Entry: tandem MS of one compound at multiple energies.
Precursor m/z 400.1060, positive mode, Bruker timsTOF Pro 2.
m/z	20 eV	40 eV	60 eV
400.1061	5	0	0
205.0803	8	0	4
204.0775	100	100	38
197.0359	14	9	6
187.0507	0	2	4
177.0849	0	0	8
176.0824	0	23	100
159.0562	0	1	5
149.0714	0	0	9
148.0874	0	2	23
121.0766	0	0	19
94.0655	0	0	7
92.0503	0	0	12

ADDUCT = [M+H]+
FRAGMENTS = 197.0359 C6H8F3N2S+; 176.0824 C9H10N3O+; 148.0874 C8H10N3+
FORMULA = C16H16F3N5O2S
SMILES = FC(F)(F)CN(C(=O)Cc1c(C)nc2cc(=O)[nH]n2c1C)c1nc(C)cs1
